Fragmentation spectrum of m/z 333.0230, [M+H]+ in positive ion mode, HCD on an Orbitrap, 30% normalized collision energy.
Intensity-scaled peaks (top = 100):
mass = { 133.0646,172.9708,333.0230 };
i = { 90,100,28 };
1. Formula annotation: C15H13BrN2O2
2. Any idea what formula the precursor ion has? C15H14BrN2O2+
3. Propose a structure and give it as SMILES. c1cc(Br)cnc1NC(=O)Cc1ccc2c(c1)CCO2
